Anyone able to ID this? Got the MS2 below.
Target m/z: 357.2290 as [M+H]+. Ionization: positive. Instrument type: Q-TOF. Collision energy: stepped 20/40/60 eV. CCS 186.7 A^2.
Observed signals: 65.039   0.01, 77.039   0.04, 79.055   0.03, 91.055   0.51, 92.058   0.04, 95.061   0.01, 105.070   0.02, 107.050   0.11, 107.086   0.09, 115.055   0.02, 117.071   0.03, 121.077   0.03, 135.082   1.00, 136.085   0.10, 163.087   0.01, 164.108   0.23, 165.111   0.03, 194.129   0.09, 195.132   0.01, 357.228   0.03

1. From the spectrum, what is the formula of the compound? C20H28N4O2
2. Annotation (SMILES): c1c(C2C(CNCc3ccccc3OCC)CCC(=O)N2C)cnn1C
